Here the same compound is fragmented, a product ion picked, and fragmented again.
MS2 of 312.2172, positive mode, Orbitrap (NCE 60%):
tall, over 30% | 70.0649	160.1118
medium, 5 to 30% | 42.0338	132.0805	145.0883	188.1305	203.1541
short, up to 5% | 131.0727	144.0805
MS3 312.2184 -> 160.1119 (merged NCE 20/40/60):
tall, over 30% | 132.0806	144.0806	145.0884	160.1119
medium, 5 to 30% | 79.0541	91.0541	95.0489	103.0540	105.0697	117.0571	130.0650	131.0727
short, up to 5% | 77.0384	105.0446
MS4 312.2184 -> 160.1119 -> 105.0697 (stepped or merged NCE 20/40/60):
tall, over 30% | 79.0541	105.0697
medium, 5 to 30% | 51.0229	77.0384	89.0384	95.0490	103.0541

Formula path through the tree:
C18H26N5+ -(C7H12N4)-> C11H14N+ -(C3H5N)-> C8H9+
{"adduct": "[M+H]+", "formula": "C18H25N5", "smiles": "Cc1cccc(N2CCN(Cc3nnc4n3CCC4)CC2)c1C"}
